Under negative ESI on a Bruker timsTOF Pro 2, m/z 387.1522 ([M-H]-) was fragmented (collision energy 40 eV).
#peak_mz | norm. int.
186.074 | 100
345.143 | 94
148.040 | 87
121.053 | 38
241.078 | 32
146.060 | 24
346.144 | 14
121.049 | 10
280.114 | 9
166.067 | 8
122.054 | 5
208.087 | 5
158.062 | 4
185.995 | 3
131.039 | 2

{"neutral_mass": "388.1598", "neutral_losses": "C2H2O (ketene) to 345.143", "formula": "C21H22F2N2O3", "groups": "amide, benzene ring", "name": "2-acetyl-N-[3-(2,2-difluoroethoxy)-4-methylphenyl]-1,2,3,4-tetrahydroisoquinoline-3-carboxamide", "smiles": "CC(=O)N1Cc2ccccc2CC1C(=O)Nc1ccc(C)c(OCC(F)F)c1"}
